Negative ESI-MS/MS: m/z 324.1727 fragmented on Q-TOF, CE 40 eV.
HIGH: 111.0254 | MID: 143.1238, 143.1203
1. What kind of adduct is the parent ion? [M-H]-
2. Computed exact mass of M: 325.1802
3. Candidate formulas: C16H24FN3O3 (-0.6 ppm), C11H25ClFN7O (+2.0 ppm), C19H23N3O2 (+2.9 ppm), C16H24F5N (-9.0 ppm); 27 CHNOPSFCl formulas within 10 ppm
4. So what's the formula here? C16H24FN3O3
5. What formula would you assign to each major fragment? 143.1203 C7H15N2O-, 111.0254 C6H4FO-
6. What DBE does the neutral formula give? 6
7. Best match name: N-tert-butyl-2-({[2-(4-fluorophenoxy)ethyl]carbamoyl}(methyl)amino)acetamide
8. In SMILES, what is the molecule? CN(CC(=O)NC(C)(C)C)C(=O)NCCOc1ccc(F)cc1
